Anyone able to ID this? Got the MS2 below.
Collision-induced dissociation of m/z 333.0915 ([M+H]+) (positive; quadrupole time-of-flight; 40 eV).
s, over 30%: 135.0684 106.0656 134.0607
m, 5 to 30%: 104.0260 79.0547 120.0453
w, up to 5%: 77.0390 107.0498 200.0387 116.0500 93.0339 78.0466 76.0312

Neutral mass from [M+H]+: 333.0915 - 1.0073 = 332.0842 Da.
88 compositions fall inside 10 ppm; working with C16H16N2O4S (+3.4 ppm; RDBE 10).
With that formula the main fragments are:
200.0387 C8H10NO3S+, loss of C8H7NO
135.0684 C8H9NO+, loss of C8H8NO3S
134.0607 C8H8NO+, loss of C8H9NO3S
120.0453 C7H6NO+, loss of C9H11NO3S
107.0498 C7H7O+, loss of C9H10N2O3S
106.0656 C7H8N+, loss of C9H9NO4S
104.0260 C7H4O+, loss of C9H13N2O3S
79.0547 C6H7+, loss of C10H10N2O4S
77.0390 C6H5+, loss of C10H12N2O4S; phenyl
For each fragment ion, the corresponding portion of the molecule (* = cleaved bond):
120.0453 *NC(=O)c1ccc(*)cc1
107.0498 *COc1ccccc1*
104.0260 *C(=O)c1ccc(*)cc1
Solution: 4-(3,4-dihydro-2H-1,4-benzoxazine-4-sulfonyl)-N-methylbenzamide (C16H16N2O4S), SMILES CNC(=O)c1ccc(S(=O)(=O)N2CCOc3ccccc32)cc1.
